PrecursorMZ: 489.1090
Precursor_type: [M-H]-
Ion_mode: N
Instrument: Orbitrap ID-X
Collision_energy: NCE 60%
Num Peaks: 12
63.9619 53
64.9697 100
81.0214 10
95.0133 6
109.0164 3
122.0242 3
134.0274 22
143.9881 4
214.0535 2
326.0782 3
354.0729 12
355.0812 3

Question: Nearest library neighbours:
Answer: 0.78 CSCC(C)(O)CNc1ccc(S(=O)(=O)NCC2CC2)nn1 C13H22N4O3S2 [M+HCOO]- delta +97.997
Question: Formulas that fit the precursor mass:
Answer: C16H29Cl2FN6O2S2 (+1.7 ppm), C24H21F3N2O4S (-2.3 ppm), C13H26F3N2O12P (-2.6 ppm); 237 CHNOPSFCl formulas within 5 ppm
Question: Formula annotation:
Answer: C24H21F3N2O4S
Question: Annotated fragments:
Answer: 134.0274 C4H8NO2S-, 64.9697 HO2S-, 63.9619 O2S-
Question: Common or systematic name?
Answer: TBOPP
Question: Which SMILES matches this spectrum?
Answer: O=C(Cn1cc(S(=O)(=O)N2CCCC2)ccc1=O)c1ccc(-c2cccc(C(F)(F)F)c2)cc1
